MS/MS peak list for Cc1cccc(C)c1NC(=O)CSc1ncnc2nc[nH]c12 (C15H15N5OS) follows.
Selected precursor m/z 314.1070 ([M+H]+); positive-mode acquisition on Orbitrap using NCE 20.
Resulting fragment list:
```
165.023		9 (C6H5N4S+)
167.039		9 (C6H7N4S+)
193.018		100 (C7H5N4OS+)
314.107		10 (C15H16N5OS+)
```
